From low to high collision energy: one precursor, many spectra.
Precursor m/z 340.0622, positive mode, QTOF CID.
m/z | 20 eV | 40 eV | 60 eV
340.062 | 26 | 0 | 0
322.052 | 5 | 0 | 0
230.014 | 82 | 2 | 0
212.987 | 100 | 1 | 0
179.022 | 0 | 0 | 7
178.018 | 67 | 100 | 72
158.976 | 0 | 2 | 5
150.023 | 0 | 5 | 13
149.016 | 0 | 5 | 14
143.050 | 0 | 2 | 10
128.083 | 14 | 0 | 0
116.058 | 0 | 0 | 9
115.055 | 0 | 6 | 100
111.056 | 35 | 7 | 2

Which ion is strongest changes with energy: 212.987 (C10H7Cl2O+) at the low end, 115.055 (C9H7+) at the high end.
{"adduct": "[M+H]+", "formula": "C15H15Cl2N3O2", "smiles": "Cc1noc(CCNC(=O)C2CC2c2cccc(Cl)c2Cl)n1"}
